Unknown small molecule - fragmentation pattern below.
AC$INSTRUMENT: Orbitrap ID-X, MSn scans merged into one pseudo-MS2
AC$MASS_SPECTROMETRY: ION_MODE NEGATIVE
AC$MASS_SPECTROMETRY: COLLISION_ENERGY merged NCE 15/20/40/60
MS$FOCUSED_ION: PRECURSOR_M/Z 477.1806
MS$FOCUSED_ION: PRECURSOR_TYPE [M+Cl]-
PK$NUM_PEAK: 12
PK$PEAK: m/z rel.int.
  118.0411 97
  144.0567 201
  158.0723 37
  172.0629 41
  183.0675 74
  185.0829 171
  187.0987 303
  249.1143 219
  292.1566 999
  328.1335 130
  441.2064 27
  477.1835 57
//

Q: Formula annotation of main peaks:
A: 292.1566 C17H18N5-, 249.1143 C15H13N4-, 187.0987 C10H11N4-
Q: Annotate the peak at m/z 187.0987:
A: C10H11N4-
Q: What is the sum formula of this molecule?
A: C25H26N6O2
Q: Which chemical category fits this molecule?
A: Benzene and substituted derivatives
Q: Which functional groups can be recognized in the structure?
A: methoxy; urea; benzene ring; pyridine; pyrrolidine
Q: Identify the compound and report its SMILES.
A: COc1ccc(NC(=O)N2CCC3(C2)Nc2cccnc2N=C3NCc2ccccc2)cc1
